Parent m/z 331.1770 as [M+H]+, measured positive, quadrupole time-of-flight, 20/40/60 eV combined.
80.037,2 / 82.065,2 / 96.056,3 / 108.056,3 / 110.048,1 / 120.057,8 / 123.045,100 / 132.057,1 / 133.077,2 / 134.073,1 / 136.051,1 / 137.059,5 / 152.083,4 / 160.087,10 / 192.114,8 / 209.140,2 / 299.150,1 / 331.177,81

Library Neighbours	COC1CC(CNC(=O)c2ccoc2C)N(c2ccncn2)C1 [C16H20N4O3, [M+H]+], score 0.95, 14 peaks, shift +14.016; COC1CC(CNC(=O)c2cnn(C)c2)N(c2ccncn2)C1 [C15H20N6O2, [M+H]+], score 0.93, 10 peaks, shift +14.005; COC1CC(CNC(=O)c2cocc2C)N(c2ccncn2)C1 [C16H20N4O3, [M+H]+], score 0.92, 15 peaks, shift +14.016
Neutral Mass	330.1692
Formula	C17H22N4O3
Fragments	192.114 C10H14N3O+; 160.087 C9H10N3+; 152.083 C7H10N3O+; 137.059 C8H9O2+; 123.045 C7H7O2+; 120.057 C6H6N3+; 108.056 C5H6N3+
Smiles	c1cc(N2CC(OC)CC2CNC(=O)c2c(C)coc2C)ncn1
